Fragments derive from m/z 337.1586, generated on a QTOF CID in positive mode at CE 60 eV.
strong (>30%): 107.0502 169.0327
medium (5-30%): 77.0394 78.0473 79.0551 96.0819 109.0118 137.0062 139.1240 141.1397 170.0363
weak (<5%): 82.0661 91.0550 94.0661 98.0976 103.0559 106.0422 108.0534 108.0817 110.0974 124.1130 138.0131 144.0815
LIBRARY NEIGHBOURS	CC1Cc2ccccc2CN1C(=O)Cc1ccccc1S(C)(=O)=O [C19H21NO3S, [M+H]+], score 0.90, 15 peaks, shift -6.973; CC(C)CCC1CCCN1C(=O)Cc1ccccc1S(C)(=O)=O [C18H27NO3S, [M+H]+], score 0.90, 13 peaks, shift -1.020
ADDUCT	[M+H]+
FORMULA	C17H24N2O3S
FRAGMENTS	169.0327 C8H9O2S+; 139.1240 C8H15N2+; 107.0502 C7H7O+
SMILES	CN1CC2CN(C(=O)Cc3ccccc3S(C)(=O)=O)CC2(C)C1
